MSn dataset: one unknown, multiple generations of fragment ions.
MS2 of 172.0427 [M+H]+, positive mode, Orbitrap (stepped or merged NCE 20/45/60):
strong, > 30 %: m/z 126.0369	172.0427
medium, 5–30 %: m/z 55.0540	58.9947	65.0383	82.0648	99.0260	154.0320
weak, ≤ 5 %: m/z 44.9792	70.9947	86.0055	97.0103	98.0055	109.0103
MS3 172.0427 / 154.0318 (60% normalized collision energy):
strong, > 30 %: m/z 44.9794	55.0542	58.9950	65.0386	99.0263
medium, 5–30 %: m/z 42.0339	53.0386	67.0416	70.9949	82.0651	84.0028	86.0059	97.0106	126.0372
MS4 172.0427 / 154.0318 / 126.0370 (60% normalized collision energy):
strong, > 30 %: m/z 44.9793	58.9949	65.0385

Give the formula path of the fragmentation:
C7H10NO2S+, minus H2O gives C7H8NOS+, minus CO gives C6H8NS+
Anyone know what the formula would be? C7H9NO2S
Write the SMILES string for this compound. CC(C)c1scnc1C(=O)O
Best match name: 5-Isopropylthiazole-4-carboxylic acid
